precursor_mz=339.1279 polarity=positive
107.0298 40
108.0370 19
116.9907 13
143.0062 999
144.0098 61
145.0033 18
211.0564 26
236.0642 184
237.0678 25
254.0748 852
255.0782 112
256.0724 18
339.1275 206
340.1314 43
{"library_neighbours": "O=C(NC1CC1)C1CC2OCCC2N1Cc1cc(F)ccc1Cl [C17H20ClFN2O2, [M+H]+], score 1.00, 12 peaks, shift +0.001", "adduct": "[M+H]+", "candidate_formulas": "C17H20ClFN2O2 (+2.6 ppm), C11H15FN10S (+6.0 ppm), C9H17F2N8O2P (+7.7 ppm), C10H16F6N4O2 (+8.5 ppm), C18H23FOS2 (+9.4 ppm); 72 CHNOPSFCl formulas within 10 ppm", "formula": "C17H20ClFN2O2", "fragments": "254.0748 C13H14ClFNO+, 236.0642 C13H12ClFN+, 143.0062 C7H5ClF+, 107.0298 C7H4F+", "smiles": "O=C(NC1CC1)C1CC2OCCC2N1Cc1cccc(F)c1Cl", "instrument": "Bruker timsTOF Pro 2", "collision_energy": "20/40/60 eV combined", "ccs": "172.1"}
